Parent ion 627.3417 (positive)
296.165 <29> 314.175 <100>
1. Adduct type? [2M+H]+
2. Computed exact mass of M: 313.1678
3. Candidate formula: C19H23NO3
4. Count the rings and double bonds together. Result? 9
5. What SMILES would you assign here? O=C(O)c1cccc(CC(=O)N2CC3CC4CC(C3)CC2C4)c1
6. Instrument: Bruker timsTOF Pro 2
7. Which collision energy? 60 eV
8. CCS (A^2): 250.6
